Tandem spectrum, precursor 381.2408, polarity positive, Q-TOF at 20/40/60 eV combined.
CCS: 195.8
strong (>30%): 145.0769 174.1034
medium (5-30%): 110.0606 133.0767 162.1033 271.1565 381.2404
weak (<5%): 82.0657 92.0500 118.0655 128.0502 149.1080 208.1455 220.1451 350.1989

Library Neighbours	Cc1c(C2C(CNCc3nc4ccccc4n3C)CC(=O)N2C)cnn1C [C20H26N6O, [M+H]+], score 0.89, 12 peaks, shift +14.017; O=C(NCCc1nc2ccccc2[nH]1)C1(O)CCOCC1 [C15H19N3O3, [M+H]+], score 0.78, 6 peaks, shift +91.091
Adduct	[M+H]+
Candidate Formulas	C19H33N4O2P (-1.6 ppm), C21H28N6O (+2.8 ppm), C17H33FN2O6 (+3.3 ppm), C18H38ClN2O2P (-6.4 ppm); 38 CHNOPSFCl formulas within 10 ppm
Formula	C21H28N6O
Rdbe	11
Smiles	Cc1nn(C)c(C)c1C1C(CNCc2nc3ccccc3n2C)CC(=O)N1C
